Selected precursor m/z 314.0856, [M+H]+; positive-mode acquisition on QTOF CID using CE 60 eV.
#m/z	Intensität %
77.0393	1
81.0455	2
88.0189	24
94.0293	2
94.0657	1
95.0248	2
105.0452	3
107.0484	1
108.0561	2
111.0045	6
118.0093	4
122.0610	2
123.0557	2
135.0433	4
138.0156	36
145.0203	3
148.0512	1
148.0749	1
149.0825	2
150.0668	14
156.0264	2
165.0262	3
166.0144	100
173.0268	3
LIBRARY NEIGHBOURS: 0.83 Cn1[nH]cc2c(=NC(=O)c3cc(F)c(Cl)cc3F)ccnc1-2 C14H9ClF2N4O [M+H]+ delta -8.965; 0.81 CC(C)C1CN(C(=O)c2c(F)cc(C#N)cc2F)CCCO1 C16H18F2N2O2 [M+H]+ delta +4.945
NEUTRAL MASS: 313.0775
FORMULA: C15H9F2N5O
GROUPS: nitrile, benzene ring, pyridine, pyrazole, aryl fluoride
SMILES: c1(C(=O)N=c2ccnc3n(C)[nH]cc2-3)c(F)cc(C#N)cc1F
